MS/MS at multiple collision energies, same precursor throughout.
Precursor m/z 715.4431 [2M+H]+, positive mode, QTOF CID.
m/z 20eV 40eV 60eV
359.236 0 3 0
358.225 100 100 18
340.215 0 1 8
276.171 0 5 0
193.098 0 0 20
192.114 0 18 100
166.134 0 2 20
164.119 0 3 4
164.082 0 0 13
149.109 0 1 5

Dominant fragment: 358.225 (C19H28N5O2+) at low energy, 192.114 (C10H14N3O+) at high energy.
fragments	358.225 C19H28N5O2+, 193.098 C10H13N2O2+, 192.114 C10H14N3O+, 166.134 C9H16N3+, 164.082 C8H10N3O+
formula	C19H27N5O2
smiles	Cn1cc(C2OCCCC2C(=O)N2CCC(c3ccnn3C)CC2)cn1
